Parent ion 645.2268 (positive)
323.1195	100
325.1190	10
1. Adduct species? [2M+H]+
2. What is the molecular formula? C14H18N4O3S
3. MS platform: Bruker timsTOF Pro 2
4. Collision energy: 20 eV
5. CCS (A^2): 233.6
